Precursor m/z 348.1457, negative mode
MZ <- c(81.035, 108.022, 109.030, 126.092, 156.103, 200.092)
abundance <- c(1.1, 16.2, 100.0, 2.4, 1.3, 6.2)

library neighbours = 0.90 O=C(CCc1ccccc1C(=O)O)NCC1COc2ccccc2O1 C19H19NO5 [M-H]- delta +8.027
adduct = [M-H]-
candidate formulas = C18H23NO6 (+1.3 ppm), C17H18F3N5 (+4.4 ppm), C13H25Cl2N7 (-5.4 ppm), C12H27ClF2N3O2P (+9.2 ppm); 54 CHNOPSFCl formulas within 10 ppm
formula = C18H23NO6
precursor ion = C18H22NO6-
fragments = 200.092 C9H14NO4-; 109.030 C6H5O2-; 108.022 C6H4O2-
rdbe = 8
smiles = N(CCC)(CC1COc2ccccc2O1)C(=O)C1CCC(C(=O)O)O1
instrument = Bruker timsTOF Pro 2
collision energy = 40 eV
ccs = 183.5
